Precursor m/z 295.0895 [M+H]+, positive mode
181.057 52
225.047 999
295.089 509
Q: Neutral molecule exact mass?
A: 294.0816
Q: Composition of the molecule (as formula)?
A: C14H12F2N2O3
Q: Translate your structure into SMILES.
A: O=C(OC1CCOC1)c1c[nH]nc1-c1c(F)cccc1F
Q: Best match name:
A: oxolan-3-yl 3-(2,6-difluorophenyl)-1H-pyrazole-4-carboxylate
Q: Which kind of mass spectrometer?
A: Bruker timsTOF Pro 2
Q: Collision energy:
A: 20 eV
Q: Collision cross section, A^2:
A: 164.3
